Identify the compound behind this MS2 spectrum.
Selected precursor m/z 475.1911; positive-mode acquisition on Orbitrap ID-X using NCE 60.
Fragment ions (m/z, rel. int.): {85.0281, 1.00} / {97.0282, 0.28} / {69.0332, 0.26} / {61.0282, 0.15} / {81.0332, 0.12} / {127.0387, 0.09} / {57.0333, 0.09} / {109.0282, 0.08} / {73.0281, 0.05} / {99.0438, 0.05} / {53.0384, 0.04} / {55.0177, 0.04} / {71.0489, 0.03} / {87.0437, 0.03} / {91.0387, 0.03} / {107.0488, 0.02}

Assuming [M+NH4]+, subtracting the adduct gives 475.1911 - 18.0338 = 457.1573 Da for the neutral.
At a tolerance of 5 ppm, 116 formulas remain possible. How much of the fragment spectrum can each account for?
C19H22F3N5O5 -0.1 ppm, 100%
C14H28N5O10P -0.2 ppm, 100%
C13H24FN7O10 +0.9 ppm, 100%
C17H27N7O4S2 +1.5 ppm, 100%
C20H27NO11 -2.5 ppm, 100%
Tie-break: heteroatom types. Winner C20H27NO11 (-2.5 ppm, RDBE 8); runner-up C19H22F3N5O5 needs more element kinds.
Reading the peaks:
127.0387 C6H7O3+, loss of C14H24N2O8
97.0282 C5H5O2+, loss of C15H26N2O9
85.0281 C4H5O2+, loss of C16H26N2O9
81.0332 C5H5O+, loss of C15H26N2O10
69.0332 C4H5O+, loss of C16H26N2O10
61.0282 C2H5O2+, loss of C18H26N2O9
57.0333 C3H5O+, loss of C17H26N2O10
Formula C20H27NO11 - structure N#CC(OC1OC(COC2OC(CO)C(O)C(O)C2O)C(O)C(O)C1O)c1ccccc1.
Family-level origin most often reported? Rosaceae
